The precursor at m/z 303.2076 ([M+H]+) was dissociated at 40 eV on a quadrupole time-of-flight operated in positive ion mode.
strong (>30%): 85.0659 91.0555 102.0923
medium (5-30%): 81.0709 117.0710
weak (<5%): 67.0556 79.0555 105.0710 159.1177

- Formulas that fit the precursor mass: C16H31O3P (-2.5 ppm), C18H26N2O2 (+3.0 ppm), C8H24F2N8O2 (+4.3 ppm), C13H27ClN6 (+5.8 ppm), C15H30N2O2S (-8.2 ppm); 12 CHNOPSFCl formulas within 10 ppm
- Chemical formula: C18H26N2O2
- Interpreted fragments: 117.0710 C9H9+, 102.0923 C5H12NO+, 91.0555 C7H7+, 85.0659 C5H9O+, 81.0709 C6H9+
- Which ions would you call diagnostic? 91.0555 = benzyl/tropylium
- Predicted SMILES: O=C(NC1CCOCC1)NC1(Cc2ccccc2)CCCC1
- Chemical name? 3-(1-benzylcyclopentyl)-1-(oxan-4-yl)urea
